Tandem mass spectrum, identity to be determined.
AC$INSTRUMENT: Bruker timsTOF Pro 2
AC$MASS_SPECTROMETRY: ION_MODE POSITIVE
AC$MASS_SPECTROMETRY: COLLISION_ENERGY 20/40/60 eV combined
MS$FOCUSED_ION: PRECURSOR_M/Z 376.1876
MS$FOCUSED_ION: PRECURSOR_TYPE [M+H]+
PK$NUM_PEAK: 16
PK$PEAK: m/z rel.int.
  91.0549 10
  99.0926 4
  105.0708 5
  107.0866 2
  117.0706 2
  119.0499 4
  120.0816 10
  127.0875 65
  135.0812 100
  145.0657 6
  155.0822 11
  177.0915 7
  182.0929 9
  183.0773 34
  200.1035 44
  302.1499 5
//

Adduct [M+H]+ -> M = 376.1876 - 1.0073 = 375.1803 Da
The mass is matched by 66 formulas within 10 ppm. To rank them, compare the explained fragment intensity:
C19H25N3O5 +2.4 ppm, 100%
C17H22FN7O2 -4.2 ppm, 100%
C13H26N7O4P +5.2 ppm, 100%
C12H25N9O3S +0.6 ppm, 98%
Fragment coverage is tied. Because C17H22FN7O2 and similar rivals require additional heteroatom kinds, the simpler C19H25N3O5 is chosen (+2.4 ppm; RDBE 9).
Main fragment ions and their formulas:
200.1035 C8H14N3O3+, loss of C11H12O2
183.0773 C8H11N2O3+, loss of C11H15NO2
155.0822 C7H11N2O2+, loss of C12H15NO3
135.0812 C9H11O+, loss of C10H15N3O4
127.0875 C6H11N2O+, loss of C13H15NO4
Interpreted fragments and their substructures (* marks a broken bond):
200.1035 *NC(=O)CN1CCN(CC)C(=O)C1=O
183.0773 *C(=O)CN1CCN(CC)C(=O)C1=O
155.0822 *CN1CCN(CC)C(=O)C1=O
Top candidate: methyl 3-[2-(4-ethyl-2,3-dioxopiperazin-1-yl)acetamido]-3-(4-methylphenyl)propanoate, C19H25N3O5, SMILES CCN1CCN(CC(=O)NC(CC(=O)OC)c2ccc(C)cc2)C(=O)C1=O
